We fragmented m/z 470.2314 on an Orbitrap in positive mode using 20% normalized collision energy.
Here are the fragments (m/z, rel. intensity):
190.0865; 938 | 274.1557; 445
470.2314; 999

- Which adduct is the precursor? [M+H]+
- Formulas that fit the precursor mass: C25H32ClN5O2 (-0.7 ppm), C22H32FN3O7 (+3.6 ppm), C15H32F5N7O2S (-3.6 ppm); 78 CHNOPSFCl formulas within 5 ppm
- Based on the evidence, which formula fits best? C25H32ClN5O2
- Major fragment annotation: 274.1557 C15H20N3O2+
- Proposed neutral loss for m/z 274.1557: C10H13ClN2
- Functional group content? tertiary amine; aniline nitrogen; benzene ring; piperazine; aryl chloride
- Annotated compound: nefazodone
- SMILES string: CCc1nn(CCCN2CCN(c3cccc(Cl)c3)CC2)c(=O)n1CCOc1ccccc1
